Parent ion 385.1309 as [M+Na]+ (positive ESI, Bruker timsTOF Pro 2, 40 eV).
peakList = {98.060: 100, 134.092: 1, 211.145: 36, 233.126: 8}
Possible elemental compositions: C16H30Cl2F2S (+1.0 ppm), C17H22N4O3S (+1.2 ppm), C15H24F2N4S2 (+1.8 ppm), C10H23FN4O9 (-8.9 ppm); 92 CHNOPSFCl formulas within 10 ppm. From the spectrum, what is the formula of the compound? C17H22N4O3S. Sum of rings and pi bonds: 9. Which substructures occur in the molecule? amide; tertiary amine; morpholine; thiophene. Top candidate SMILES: O=C(CN1CCOCC1c1nc(-c2cccs2)no1)NCC1CCC1.
